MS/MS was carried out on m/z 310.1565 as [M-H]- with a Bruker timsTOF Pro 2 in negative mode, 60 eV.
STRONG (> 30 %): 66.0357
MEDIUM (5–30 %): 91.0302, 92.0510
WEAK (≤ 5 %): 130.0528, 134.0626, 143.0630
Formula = C18H21N3O2
Smiles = c1cc(C(=O)N2CCC(NC(=O)c3cc[nH]c3)CC2)ccc1C
